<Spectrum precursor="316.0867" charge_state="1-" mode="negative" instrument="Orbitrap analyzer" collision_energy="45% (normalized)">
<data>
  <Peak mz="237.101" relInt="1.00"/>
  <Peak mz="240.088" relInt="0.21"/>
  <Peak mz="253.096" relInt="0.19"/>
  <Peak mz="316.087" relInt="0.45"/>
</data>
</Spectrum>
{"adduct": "[M-H]-", "neutral_mass": "317.0946", "formula": "C14H15N5O2S", "fragments": "237.101 C13H11N5-", "smiles": "CCn1cnc2c(Nc3ccc(S(C)(=O)=O)cc3)ncnc21"}
